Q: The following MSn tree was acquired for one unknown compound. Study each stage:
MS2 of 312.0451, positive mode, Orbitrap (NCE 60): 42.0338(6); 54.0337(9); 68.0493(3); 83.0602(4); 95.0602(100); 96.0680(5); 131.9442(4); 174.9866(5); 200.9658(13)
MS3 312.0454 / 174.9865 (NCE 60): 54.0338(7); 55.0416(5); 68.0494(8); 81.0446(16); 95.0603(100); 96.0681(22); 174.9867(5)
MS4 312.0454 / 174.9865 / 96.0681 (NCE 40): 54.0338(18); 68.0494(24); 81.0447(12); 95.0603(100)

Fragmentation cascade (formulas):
C11H15BrN5O+, minus C6H7N3O gives C5H8BrN2+, minus Br gives C5H8N2+
How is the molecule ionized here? [M+H]+
What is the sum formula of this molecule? C11H14BrN5O
Output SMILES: Cc1nn(C)c(C(=O)NCc2cnn(C)c2)c1Br
